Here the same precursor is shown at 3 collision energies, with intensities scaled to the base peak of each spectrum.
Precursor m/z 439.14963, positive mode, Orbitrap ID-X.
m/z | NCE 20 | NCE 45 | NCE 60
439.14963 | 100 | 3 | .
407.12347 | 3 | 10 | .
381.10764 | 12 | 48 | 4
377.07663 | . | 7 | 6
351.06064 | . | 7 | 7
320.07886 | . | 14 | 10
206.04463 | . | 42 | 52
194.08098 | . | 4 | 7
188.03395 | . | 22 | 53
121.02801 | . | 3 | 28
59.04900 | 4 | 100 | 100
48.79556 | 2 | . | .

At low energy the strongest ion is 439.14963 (C23H23N2O7+), but at high energy 59.04900 (C3H7O+) outgrows it.
1. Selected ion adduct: [M+H]+
2. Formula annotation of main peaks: 381.10764 C20H17N2O6+; 320.07886 C18H12N2O4+; 121.02801 C7H5O2+; 59.04900 C3H7O+
3. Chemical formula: C23H22N2O7
4. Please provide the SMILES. COCCn1c(-c2cc(OC)c(OC)c(OC)c2)nc2oc3ccccc3c(=O)c2c1=O
